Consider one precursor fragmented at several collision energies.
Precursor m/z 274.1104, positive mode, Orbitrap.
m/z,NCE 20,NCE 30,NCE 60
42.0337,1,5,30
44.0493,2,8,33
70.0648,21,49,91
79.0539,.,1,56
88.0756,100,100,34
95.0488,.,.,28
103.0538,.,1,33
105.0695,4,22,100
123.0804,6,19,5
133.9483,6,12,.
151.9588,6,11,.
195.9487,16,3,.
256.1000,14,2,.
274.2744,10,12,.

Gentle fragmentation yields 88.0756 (C4H10NO+) as the main ion, while stronger fragmentation makes 105.0695 (C8H9+) the main ion.
{"adduct": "[M+H]+", "fragments": "256.1000 C12H18NO3S+, 105.0695 C8H9+, 103.0538 C8H7+, 88.0756 C4H10NO+, 70.0648 C4H8N+, 44.0493 C2H6N+, 42.0337 C2H4N+", "formula": "C12H19NO4S", "name": "N,N-bis(2-hydroxyethyl)-2,4-dimethylbenzenesulfonamide", "smiles": "Cc1ccc(S(=O)(=O)N(CCO)CCO)c(C)c1"}
